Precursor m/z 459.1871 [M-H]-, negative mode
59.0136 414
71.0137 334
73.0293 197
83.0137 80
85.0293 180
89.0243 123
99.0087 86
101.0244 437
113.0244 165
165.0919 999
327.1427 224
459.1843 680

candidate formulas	C21H32O11 (-0.2 ppm), C31H25FN2O (-1.6 ppm), C14H29F5N4O7 (-2.7 ppm), C16H32ClF2N6O3P (+3.0 ppm), C22H34ClFN2O3S (-4.1 ppm); 101 CHNOPSFCl formulas within 5 ppm
formula	C21H32O11
fragments	165.0919 C10H13O2-, 101.0244 C4H5O3-, 59.0136 C2H3O2-
class	Lipids and lipid-like molecules > Fatty Acyls > Fatty acyl glycosides
groups	phenol, alcohol, glycoside, benzene ring
smiles	C1(COC2OCC(O)(CO)C2O)OC(OC(C)CCc2ccc(O)cc2)C(O)C(O)C1O
instrument	Orbitrap ID-X
collision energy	NCE 20/30/45/60 merged
